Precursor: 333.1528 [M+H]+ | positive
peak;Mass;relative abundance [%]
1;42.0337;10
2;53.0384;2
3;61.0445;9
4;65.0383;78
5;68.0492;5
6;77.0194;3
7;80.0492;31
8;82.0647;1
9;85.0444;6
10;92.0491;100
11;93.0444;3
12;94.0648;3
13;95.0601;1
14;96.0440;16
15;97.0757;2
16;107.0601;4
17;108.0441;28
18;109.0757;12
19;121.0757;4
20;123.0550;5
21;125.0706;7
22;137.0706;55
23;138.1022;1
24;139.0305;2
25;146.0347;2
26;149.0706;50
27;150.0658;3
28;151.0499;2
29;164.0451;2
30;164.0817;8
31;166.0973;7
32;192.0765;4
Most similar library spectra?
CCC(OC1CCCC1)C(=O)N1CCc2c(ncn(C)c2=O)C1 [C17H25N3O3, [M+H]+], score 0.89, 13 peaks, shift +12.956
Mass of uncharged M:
332.1460
Which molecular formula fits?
C14H19F3N4O2
Detected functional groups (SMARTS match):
urea, pyrimidine, trifluoromethyl
SMILES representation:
CC(C)C(NC(=O)N1CCc2c(ncn(C)c2=O)C1)C(F)(F)F
Instrument:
Orbitrap ID-X
Collision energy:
NCE 60
